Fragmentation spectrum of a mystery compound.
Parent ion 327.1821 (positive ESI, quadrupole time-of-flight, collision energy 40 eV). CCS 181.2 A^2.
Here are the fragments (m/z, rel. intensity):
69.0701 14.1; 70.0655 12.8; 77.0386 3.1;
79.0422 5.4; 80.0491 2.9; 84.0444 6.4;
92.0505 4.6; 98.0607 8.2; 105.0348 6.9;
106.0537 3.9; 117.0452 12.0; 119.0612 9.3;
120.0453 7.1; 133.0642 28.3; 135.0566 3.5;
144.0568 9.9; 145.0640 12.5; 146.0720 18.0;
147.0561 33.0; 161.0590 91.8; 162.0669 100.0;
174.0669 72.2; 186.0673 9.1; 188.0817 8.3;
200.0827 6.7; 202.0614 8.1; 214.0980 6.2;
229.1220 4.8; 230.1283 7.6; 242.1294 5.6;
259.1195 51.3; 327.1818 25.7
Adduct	[M+H]+
Formula	C18H22N4O2
Smiles	c1(-n2cncn2)cccc(OCC(=O)N(C2CC2)C(C)C2CC2)c1
